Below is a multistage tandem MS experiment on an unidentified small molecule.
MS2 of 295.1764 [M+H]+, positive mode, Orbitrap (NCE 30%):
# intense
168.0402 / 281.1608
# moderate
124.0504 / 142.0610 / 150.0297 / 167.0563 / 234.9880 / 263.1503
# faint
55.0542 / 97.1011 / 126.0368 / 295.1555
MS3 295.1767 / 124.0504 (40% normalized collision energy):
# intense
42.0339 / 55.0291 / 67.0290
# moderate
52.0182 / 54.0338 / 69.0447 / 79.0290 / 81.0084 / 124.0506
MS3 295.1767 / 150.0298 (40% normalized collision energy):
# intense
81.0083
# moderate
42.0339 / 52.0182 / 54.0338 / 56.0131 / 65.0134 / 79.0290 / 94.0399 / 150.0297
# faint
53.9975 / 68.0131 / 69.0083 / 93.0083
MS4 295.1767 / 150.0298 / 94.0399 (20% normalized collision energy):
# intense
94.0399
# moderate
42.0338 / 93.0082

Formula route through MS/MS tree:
C14H23N4O3+, minus C9H17NO2 gives C5H6N3O+
C14H23N4O3+, minus C8H19NO gives C6H4N3O2+, minus C2O2 gives C4H4N3+
formula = C14H22N4O3
smiles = C(=O)(NCC1(C(C)C)CC1)Nc1cc(C(=O)OC)nn1C
